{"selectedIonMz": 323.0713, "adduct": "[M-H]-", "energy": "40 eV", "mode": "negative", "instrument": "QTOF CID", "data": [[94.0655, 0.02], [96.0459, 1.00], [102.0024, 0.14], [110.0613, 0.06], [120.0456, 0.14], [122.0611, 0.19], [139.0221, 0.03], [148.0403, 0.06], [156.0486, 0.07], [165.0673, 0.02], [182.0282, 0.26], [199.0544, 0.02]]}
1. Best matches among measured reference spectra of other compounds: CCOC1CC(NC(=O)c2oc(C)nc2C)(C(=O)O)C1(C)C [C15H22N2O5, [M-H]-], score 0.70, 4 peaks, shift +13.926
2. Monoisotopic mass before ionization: 324.0780
3. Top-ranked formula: C14H16N2O5S
4. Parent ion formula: C14H15N2O5S-
5. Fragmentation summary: 182.0282 C8H8NO2S-, 122.0611 C7H8NO-, 120.0456 C7H6NO-, 102.0024 C3H4NOS-, 96.0459 C5H6NO-
6. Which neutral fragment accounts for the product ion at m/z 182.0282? C6H7NO3
7. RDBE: 8
8. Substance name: 5-[({7a-methyl-5-oxo-hexahydropyrrolo[2,1-b][1,3]thiazol-3-yl}formamido)methyl]furan-2-carboxylic acid
9. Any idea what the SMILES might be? CC12CCC(=O)N1C(C(=O)NCc1ccc(C(=O)O)o1)CS2
